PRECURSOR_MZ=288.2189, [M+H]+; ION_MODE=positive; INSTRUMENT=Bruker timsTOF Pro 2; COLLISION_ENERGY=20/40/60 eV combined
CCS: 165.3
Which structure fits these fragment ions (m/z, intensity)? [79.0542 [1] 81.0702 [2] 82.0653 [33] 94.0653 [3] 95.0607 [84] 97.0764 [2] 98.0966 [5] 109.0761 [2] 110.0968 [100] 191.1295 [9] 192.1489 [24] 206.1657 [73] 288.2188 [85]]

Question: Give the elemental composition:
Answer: C16H25N5
Question: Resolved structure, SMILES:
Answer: Cc1cc(C)n(CC2CCCCN2Cc2nccn2C)n1
